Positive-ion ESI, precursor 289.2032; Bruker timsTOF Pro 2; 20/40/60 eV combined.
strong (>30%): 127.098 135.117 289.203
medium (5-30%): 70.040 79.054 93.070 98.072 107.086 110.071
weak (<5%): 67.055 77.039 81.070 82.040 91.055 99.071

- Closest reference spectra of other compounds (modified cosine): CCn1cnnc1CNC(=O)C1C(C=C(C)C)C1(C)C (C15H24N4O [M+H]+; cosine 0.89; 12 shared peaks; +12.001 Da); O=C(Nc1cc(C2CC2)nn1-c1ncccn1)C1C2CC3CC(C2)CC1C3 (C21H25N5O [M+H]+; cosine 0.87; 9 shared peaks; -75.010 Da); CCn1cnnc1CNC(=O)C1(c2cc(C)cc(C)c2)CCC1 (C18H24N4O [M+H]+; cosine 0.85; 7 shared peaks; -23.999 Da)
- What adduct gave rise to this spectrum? [M+H]+
- Best-fit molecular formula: C16H24N4O
- Which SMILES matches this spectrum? CCn1cnnc1CNC(=O)C1C2CC3CC(C2)CC1C3
